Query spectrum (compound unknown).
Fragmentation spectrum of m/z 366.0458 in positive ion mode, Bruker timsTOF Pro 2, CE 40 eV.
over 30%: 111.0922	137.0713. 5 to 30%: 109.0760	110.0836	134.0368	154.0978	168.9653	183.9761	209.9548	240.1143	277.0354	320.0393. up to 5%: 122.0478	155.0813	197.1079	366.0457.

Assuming [M+H]+, what neutral mass results? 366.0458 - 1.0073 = 365.0385 Da.
Elemental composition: C15H16BrN3O3, +2.8 ppm, RDBE 9.
With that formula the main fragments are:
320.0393 C14H15BrN3O+, loss of formic acid (or H2O + CO) (CH2O2)
168.9653 C7H6Br+, loss of C8H11N3O3
137.0713 C7H9N2O+, loss of C8H8BrNO2
134.0368 C6H4N3O+, loss of C9H13BrO2
111.0922 C6H11N2+, loss of C9H6BrNO3
Proposed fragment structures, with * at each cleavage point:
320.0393 *C(NC(=O)c1c(C)nn(C)c1C)c1ccccc1Br
168.9653 *C(*)c1ccccc1Br
137.0713 *C(=O)c1c(C)nn(C)c1C
111.0922 *c1c(C)nn(C)c1C
This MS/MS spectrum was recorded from Cc1nn(C)c(C)c1C(=O)NC(C(=O)O)c1ccccc1Br, which has the formula C15H16BrN3O3.
